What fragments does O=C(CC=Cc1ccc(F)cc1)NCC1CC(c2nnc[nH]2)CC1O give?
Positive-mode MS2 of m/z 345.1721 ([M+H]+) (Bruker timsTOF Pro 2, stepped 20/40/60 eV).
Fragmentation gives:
intense:
148.0881 327.1619 [C18H20FN4O+]
moderate:
109.0458 [C7H6F+] 115.0553 120.0569 133.0458 [C9H6F+] 133.0646 135.0618 [C9H8F+] 136.0879 145.0461 [C10H6F+] 163.0570 [C10H8FO+] 165.1147 345.1734 [C18H22FN4O2+]
faint:
77.0394 79.0551 180.0834 [C10H11FNO+]
Collision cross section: 190.2
